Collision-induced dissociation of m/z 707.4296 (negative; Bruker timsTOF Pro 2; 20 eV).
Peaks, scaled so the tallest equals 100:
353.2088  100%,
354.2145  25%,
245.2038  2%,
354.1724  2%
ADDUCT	[2M-H]-
NEUTRAL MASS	354.2168
FORMULA	C19H26N6O
FRAGMENTS	353.2088 C19H25N6O-
GROUPS	amide, pyrrolidine, pyrimidine
SMILES	Cc1ncc(C(=O)N2CC(c3nc(C(C)C)n[nH]3)C(C3CC3)C2)c(C)n1
